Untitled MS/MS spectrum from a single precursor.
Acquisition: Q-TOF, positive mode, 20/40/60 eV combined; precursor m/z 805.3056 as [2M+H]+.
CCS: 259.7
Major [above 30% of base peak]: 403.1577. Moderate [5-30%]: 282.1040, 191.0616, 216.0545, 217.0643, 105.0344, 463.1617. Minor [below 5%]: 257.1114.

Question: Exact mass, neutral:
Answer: 402.1492
Question: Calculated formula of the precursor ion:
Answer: C46H39F2N8O4+
Question: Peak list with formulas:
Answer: 282.1040 C16H13FN3O+
Question: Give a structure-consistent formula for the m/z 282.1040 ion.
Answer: C16H13FN3O+
Question: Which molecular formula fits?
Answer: C23H19FN4O2
Question: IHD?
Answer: 16
Question: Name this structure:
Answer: N-{1-[5-(8-fluoroquinolin-3-yl)-1,2,4-oxadiazol-3-yl]cyclopentyl}benzamide
Question: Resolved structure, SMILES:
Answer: O=C(NC1(c2noc(-c3cnc4c(F)cccc4c3)n2)CCCC1)c1ccccc1
